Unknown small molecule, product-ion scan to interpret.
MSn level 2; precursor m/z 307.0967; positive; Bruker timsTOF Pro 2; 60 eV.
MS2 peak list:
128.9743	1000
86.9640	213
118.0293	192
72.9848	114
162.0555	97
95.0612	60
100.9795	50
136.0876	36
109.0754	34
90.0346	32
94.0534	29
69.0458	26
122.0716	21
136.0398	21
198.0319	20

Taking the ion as [M+H]+, the neutral mass is 307.0967 - 1.0073 = 306.0894 Da.
Exam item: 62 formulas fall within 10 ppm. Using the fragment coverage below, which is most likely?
C10H16FN4O4P +0.3 ppm, 100%
C12H14N6O2S -1.5 ppm, 89%
C14H15ClN4O2 +3.5 ppm, 100%
C13H15N4O3P +4.1 ppm, 100%
C9H15FN6O3S -5.3 ppm, 89%
Candidates C14H15ClN4O2 and C13H15N4O3P share identical fragment coverage; final call C14H15ClN4O2 (+3.5 ppm, RDBE 9).
Key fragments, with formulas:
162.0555 C9H8NO2+, loss of C5H8ClN3
136.0876 C7H10N3+, loss of C7H6ClNO2
128.9743 C5H2ClO2+, loss of C9H14N4
118.0293 C7H4NO+, loss of C7H12ClN3O
100.9795 C4H2ClO+, loss of C10H14N4O
95.0612 C5H7N2+, loss of C9H9ClN2O2
72.9848 C3H2Cl+, loss of C11H14N4O2
Proposed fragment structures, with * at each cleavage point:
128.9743 *C(=O)c1ccoc1Cl
100.9795 *c1ccoc1Cl
95.0612 *c1ccnc(C)n1
Pretty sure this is 4-[4-(2-chlorofuran-3-carbonyl)piperazin-1-yl]-2-methylpyrimidine, C14H15ClN4O2, SMILES Cc1nccc(N2CCN(C(=O)c3ccoc3Cl)CC2)n1.
